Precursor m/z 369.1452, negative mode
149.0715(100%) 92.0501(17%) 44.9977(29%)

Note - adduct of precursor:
[M+HCOO]-
From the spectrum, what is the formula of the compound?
C19H20N2O3
Which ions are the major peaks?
149.0715 C8H9N2O-, 92.0501 C6H6N-
What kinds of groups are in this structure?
amide, benzene ring
Structural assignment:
CNC(=O)c1cccc(NC(=O)CC2OCCc3ccccc32)c1
MS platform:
Orbitrap ID-X
CE:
60% (normalized)
